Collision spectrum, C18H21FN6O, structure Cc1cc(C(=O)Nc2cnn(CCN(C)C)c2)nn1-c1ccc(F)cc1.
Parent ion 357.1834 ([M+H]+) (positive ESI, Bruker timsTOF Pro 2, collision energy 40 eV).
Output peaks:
Dominant (>30%) at m/z 72.0815 [C4H10N+] 203.0620 [C11H8FN2O+].
Intermediate (5-30%) at m/z 70.0660 [C4H8N+].
Minor (<5%) at m/z 160.0434 [C9H5FN2+].
